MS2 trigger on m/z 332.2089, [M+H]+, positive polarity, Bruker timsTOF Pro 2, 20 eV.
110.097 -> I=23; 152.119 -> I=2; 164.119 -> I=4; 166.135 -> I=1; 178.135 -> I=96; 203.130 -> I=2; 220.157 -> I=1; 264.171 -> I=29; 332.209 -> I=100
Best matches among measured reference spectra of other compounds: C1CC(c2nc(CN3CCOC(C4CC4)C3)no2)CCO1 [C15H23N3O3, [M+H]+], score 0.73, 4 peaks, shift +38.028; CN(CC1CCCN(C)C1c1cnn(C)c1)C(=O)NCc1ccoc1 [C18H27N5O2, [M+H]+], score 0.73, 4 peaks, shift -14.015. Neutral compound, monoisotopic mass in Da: 331.2008. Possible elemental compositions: C9H27ClFN9O (+1.5 ppm), C17H25N5O2 (+2.4 ppm), C15H30N3O3P (-2.6 ppm), C16H29NO6 (+6.4 ppm), C14H29N5O2S (-7.8 ppm); 17 CHNOPSFCl formulas within 10 ppm. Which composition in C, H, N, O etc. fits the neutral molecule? C17H25N5O2. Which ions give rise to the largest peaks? 264.171 C14H22N3O2+, 178.135 C10H16N3+, 164.119 C9H14N3+, 110.097 C7H12N+. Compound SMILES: c1cnn(CC2CCCCN2Cc2noc(C3CCOCC3)n2)c1. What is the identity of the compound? 1-{[5-(oxan-4-yl)-1,2,4-oxadiazol-3-yl]methyl}-2-[(1H-pyrazol-1-yl)methyl]piperidine.
